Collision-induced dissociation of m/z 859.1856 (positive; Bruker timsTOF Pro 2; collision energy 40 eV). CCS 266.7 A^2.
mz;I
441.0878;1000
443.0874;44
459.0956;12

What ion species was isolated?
[2M+Na]+
State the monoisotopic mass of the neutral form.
418.0974
Molecular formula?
C18H18F4N2O3S
